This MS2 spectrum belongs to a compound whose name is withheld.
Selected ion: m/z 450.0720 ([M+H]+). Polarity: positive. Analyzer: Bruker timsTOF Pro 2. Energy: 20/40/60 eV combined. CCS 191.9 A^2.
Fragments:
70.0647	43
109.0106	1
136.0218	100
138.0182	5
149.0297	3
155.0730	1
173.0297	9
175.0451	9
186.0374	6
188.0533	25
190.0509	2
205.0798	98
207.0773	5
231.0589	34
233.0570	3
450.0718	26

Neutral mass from [M+H]+: 450.0720 - 1.0073 = 449.0647 Da.
My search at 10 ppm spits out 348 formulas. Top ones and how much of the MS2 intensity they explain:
C12H18F2N3O11P 0.0 ppm, 100%
C17H12F5N3O6 +0.2 ppm, 100%
C15H9F2N9O6 +0.8 ppm, 100%
C21H15F4N3S2 +0.8 ppm, 100%
C20H20ClN3O3S2 +2.8 ppm, 100%
Fragment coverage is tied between C20H20ClN3O3S2 and C17H12F5N3O6; the assignment is C20H20ClN3O3S2 (+2.8 ppm, RDBE 12).
Fragment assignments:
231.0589 C12H11N2OS+, loss of C8H10ClNO2S
205.0798 C11H13N2S+, loss of C9H8ClNO3S
188.0533 C11H10NS+, loss of C9H11ClN2O3S
136.0218 C7H6NS+, loss of C13H15ClN2O3S
70.0647 C4H8N+, loss of C16H13ClN2O3S2; pyrrolinium (proline/pyrrolidine immonium)
Fragment-to-structure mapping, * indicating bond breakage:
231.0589 *C(=O)N1CCCC1c1nc2ccccc2s1
205.0798 *N1CCCC1c1nc2ccccc2s1
188.0533 *CCCC(*)c1nc2ccccc2s1
136.0218 *c1nc2ccccc2s1
The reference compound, CS(=O)(=O)c1ccc(CNC(=O)N2CCCC2c2nc3ccccc3s2)cc1Cl, has the formula C20H20ClN3O3S2.
